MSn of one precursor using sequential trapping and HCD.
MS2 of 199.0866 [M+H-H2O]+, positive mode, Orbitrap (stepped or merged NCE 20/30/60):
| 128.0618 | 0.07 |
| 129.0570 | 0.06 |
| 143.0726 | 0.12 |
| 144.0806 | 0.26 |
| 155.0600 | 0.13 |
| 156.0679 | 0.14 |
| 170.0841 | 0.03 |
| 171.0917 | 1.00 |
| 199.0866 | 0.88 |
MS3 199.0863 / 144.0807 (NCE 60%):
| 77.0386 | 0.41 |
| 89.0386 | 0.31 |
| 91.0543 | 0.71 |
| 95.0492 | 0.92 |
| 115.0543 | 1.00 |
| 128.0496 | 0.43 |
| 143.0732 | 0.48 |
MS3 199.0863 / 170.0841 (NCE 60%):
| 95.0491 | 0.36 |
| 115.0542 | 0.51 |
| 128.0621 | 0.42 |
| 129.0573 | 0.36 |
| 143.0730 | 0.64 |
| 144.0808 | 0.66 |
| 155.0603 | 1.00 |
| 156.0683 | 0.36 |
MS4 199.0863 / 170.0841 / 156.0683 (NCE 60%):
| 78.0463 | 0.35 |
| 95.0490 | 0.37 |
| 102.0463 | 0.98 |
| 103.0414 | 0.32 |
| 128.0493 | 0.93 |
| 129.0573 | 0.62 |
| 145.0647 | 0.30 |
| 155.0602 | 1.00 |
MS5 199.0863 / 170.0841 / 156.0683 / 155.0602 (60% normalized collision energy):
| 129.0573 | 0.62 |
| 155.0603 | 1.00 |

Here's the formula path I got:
C12H11N2O+, minus C2HNO gives C10H10N+
C12H11N2O+, minus CHO gives C11H10N2+, minus CH2 gives C10H8N2+, minus H gives C10H7N2+
Formula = C12H12N2O2
Smiles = O=C(O)C1CC1c1nn(C)c2ccccc12
